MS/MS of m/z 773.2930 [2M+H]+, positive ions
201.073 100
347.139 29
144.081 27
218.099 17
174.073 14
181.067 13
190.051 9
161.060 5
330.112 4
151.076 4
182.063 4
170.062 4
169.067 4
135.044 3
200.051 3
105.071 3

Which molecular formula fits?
C21H20F2N2O3
Which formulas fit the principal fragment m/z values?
347.139 C21H19N2O3+; 201.073 C10H11F2O2+; 144.081 C10H10N+
Annotation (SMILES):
COc1cc(CCNC(=O)Nc2cccc3ccccc23)ccc1OC(F)F
MS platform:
Bruker timsTOF Pro 2
Collision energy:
60 eV
Collision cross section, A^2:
262.3
